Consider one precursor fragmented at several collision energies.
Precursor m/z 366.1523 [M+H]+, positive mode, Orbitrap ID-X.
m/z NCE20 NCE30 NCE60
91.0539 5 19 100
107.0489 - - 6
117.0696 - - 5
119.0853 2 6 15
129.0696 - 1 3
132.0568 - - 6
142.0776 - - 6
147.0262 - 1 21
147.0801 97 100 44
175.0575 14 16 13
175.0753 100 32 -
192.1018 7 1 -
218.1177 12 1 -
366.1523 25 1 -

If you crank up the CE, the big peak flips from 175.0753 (C11H11O2+) to 91.0539 (C7H7+).
Question: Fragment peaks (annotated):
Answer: 218.1177 C13H16NO2+; 175.0753 C11H11O2+; 175.0575 C11H11S+; 147.0801 C10H11O+; 147.0262 C9H7S+; 119.0853 C9H11+; 91.0539 C7H7+
Question: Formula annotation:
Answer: C22H23NO2S
Question: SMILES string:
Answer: c1cccc(OC)c1C1(C(=O)NC(C)Cc2csc3ccccc23)CC1
